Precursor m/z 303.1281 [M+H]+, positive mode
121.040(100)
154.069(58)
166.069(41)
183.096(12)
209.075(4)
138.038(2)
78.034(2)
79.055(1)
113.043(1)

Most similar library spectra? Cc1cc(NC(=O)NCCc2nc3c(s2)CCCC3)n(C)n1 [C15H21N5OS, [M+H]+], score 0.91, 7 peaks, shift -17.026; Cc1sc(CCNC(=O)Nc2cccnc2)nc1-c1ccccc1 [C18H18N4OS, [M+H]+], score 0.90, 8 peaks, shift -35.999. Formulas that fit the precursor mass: C11H21ClF2N2O3 (-0.2 ppm), C15H18N4OS (+2.3 ppm), C20H15FN2 (-3.7 ppm); 40 CHNOPSFCl formulas within 10 ppm. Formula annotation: C15H18N4OS. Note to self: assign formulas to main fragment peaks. 166.069 C9H12NS+; 154.069 C8H12NS+; 121.040 C6H5N2O+. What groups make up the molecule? urea, pyridine, thiazole. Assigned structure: O=C(NCCc1nc2c(s1)CCCC2)Nc1cccnc1. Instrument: Bruker timsTOF Pro 2. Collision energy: 40 eV. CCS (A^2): 174.3.
